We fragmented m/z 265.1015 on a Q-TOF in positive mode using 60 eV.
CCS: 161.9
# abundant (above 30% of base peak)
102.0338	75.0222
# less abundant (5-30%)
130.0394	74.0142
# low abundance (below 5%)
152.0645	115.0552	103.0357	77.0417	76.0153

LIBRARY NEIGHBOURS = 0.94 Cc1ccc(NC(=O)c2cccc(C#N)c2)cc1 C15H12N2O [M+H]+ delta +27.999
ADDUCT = [M+H-NH3]+
FORMULA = C13H19N3O2S
NAME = N-(2-amino-2-ethylbutyl)-3-cyanobenzene-1-sulfonamide
SMILES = CCC(N)(CC)CNS(=O)(=O)c1cccc(C#N)c1
